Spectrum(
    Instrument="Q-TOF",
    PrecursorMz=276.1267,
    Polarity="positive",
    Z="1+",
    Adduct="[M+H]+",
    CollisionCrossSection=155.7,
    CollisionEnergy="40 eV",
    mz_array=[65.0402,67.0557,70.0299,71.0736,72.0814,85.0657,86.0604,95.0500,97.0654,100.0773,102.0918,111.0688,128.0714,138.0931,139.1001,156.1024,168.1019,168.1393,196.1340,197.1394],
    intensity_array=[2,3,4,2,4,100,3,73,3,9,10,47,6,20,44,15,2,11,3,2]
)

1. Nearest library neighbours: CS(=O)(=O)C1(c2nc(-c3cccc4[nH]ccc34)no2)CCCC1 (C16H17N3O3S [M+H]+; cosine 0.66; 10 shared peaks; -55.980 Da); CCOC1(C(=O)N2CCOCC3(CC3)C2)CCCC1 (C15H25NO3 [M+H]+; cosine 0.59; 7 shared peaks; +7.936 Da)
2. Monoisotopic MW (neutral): 275.1191
3. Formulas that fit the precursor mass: C12H21NO4S (+1.1 ppm), C11H19FN3O2P (-1.7 ppm), C14H23Cl2N (-4.8 ppm), C10H20F3NO2S (+10.0 ppm); 18 CHNOPSFCl formulas within 10 ppm
4. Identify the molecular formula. C12H21NO4S
5. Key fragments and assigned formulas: 111.0688 C6H9NO+, 95.0500 C6H7O+, 85.0657 C5H9O+
6. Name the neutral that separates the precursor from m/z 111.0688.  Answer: C6H13O3S
7. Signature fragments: 100.0773 = methylene-morpholinium
8. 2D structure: CC1COCCN1C(=O)C1(S(C)(=O)=O)CCCC1
9. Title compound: (3R)-4-(1-methanesulfonylcyclopentanecarbonyl)-3-methylmorpholine
